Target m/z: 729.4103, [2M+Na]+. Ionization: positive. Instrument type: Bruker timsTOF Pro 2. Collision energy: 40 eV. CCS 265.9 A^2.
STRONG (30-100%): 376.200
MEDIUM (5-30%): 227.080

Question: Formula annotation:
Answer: C21H27N3O2
Question: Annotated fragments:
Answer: 376.200 C21H27N3NaO2+, 227.080 C11H12N2NaO2+
Question: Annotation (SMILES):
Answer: CC(=O)Nc1cccc(C(C)NC(=O)N(C)C(C)c2ccc(C)cc2)c1
